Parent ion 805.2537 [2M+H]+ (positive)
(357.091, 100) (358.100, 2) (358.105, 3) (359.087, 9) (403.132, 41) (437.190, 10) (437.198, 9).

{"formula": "C20H22N2O5S", "instrument": "Bruker timsTOF Pro 2", "collision_energy": "40 eV", "ccs": "283.8"}
